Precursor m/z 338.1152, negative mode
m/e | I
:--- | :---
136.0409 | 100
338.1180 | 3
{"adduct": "[M-H]-", "candidate_formulas": "C13H20F3N3O2S (-1.1 ppm), C18H17N3O4 (+1.7 ppm), C18H17F4NO (-6.3 ppm), C11H22FN5O2S2 (+7.6 ppm), C16H16F3N3O2 (+8.9 ppm); 60 CHNOPSFCl formulas within 10 ppm", "formula": "C18H17N3O4", "fragments": "136.0409 C7H6NO2-", "smiles": "NC(=O)c1ccc(OCC(=O)N2c3ccccc3CC2C(N)=O)cc1", "instrument": "Bruker timsTOF Pro 2", "collision_energy": "20 eV", "ccs": "183.7"}
